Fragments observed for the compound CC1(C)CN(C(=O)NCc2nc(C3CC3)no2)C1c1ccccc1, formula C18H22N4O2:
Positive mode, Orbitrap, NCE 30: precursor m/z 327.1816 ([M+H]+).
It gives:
big peaks, 30-100%: 109.039 [C5H5N2O+], 166.061 [C7H8N3O2+], 192.113. mid-size peaks, 5-30%: 70.065 [C4H8N+], 83.060 [C4H7N2+], 85.039 [C3H5N2O+], 105.070, 111.055 [C5H7N2O+], 138.066 [C6H8N3O+], 140.082 [C6H10N3O+], 145.101 [C11H13+].
